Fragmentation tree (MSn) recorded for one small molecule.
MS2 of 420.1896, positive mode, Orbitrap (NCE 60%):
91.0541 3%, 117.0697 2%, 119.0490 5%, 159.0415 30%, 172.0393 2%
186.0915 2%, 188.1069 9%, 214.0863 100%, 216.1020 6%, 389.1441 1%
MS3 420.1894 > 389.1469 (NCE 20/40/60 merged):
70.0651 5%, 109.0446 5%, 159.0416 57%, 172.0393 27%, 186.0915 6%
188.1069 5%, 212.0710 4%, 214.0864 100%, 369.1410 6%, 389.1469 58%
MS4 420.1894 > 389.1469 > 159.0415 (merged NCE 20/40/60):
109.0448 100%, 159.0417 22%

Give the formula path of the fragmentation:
C22H25F3N3O2+ -(CH5N)-> C21H20F3N2O2+ -(C13H14N2O2)-> C8H6F3+
1. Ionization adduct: [M+H]+
2. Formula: C22H24F3N3O2
3. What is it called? N-METHYL-3-[3-({[4-(TRIFLUOROMETHYL)PHENYL]METHYL}CARBAMOYL)PHENYL]PIPERIDINE-1-CARBOXAMIDE
4. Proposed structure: CNC(=O)N1CCCC(c2cccc(C(=O)NCc3ccc(C(F)(F)F)cc3)c2)C1
